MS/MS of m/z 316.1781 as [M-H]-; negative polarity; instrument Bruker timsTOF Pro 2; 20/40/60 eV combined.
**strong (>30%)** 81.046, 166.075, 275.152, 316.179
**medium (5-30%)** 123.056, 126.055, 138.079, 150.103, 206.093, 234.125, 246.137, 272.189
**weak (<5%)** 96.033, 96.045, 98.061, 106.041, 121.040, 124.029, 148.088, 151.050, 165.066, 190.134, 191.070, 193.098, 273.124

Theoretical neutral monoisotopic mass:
317.1852
Ion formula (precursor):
C16H22N5O2-
Peak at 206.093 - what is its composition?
C10H12N3O2-
Neutral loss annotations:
C2H3N (acetonitrile) to 275.152
State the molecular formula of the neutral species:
C16H23N5O2
Suggested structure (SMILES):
Cc1cnn(C2CCN(C(=O)Nc3c(C)noc3C(C)C)C2)c1
